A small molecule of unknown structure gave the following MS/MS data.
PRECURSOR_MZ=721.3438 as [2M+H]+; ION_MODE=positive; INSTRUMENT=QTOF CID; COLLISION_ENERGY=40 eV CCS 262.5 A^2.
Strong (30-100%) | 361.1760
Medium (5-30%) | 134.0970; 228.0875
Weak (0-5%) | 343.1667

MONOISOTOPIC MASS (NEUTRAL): 360.1685. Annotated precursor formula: C38H49N4O10+. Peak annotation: 361.1760 C19H25N2O5+, 228.0875 C10H14NO5+, 134.0970 C9H12N+. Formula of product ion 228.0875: C10H14NO5+. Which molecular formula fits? C19H24N2O5. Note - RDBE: 9. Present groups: carboxylic acid, amide, lactam, benzene ring, morpholine. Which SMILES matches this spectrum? CCc1ccccc1N1CC(C(=O)N2CCOC(CC(=O)O)C2)CC1=O.
